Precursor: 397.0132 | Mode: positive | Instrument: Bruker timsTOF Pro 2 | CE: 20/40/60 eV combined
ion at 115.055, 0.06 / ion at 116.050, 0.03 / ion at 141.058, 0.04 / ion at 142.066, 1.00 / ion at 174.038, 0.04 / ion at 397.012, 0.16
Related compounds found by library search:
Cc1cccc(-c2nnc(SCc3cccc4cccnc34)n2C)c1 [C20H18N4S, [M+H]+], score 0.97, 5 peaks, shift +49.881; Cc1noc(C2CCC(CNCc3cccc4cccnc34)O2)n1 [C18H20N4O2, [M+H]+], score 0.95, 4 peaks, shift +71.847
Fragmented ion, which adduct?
[M+H]+
From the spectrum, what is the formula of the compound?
C18H13BrN4S
Label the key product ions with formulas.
174.038 C10H8NS+; 142.066 C10H8N+; 141.058 C10H7N+
What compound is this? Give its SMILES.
Brc1ccccc1-c1nnc(SCc2cccc3cccnc23)[nH]1
